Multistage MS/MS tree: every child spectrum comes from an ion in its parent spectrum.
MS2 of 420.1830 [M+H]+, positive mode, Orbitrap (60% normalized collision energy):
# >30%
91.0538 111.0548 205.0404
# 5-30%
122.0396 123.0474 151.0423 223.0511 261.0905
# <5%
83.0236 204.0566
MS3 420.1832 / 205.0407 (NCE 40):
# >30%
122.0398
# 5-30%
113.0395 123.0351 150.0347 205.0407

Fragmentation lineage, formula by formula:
C23H23FN5O2+, minus C13H17N3 gives C10H6FN2O2+
Formula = C23H22FN5O2
Smiles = O=C(NCCCn1ccnc1)c1nn(-c2ccc(F)cc2)cc1OCc1ccccc1
